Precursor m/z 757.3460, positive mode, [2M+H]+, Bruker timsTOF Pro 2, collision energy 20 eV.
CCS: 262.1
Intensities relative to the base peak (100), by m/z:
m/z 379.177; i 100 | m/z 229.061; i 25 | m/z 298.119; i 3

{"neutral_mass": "378.1692", "formula": "C21H22N4O3", "precursor_ion": "C42H45N8O6+", "groups": "amide, benzene ring, pyridine, pyrrolidine", "smiles": "Cn1cccc1C1CCCN1C(=O)CNC(=O)c1cnc2ccccc2c1O"}
